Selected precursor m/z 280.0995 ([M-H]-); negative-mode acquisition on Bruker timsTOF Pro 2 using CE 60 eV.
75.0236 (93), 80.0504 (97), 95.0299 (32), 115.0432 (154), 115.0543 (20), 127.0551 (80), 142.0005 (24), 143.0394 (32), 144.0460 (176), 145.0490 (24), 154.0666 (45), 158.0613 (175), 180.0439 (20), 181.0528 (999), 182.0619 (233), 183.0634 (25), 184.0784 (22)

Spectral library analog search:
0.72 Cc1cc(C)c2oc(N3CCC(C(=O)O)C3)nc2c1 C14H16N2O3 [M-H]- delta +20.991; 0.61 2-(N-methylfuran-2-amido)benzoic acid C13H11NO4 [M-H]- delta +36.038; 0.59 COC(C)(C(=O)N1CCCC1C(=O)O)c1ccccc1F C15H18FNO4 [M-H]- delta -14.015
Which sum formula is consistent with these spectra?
C14H16FNO4
Best-matching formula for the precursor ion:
C14H15FNO4-
What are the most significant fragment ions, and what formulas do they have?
182.0619 C9H9FNO2-, 158.0613 C10H8NO-, 144.0460 C9H6NO-, 115.0432 C8H5N-, 80.0504 C5H6N-
How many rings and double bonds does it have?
7
Any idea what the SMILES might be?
COCC1(C(=O)O)CCCN1C(=O)c1ccccc1F
Any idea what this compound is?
1-(2-fluorobenzoyl)-2-(methoxymethyl)pyrrolidine-2-carboxylic acid
